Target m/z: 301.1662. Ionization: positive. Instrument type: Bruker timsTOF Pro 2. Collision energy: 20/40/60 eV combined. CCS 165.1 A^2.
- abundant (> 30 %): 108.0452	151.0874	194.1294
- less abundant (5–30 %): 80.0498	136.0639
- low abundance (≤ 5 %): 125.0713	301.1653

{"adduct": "[M+H]+", "formula": "C16H20N4O2", "smiles": "COc1ccc(N2CCN(C(=O)c3c[nH]cc3C)CC2)nc1"}
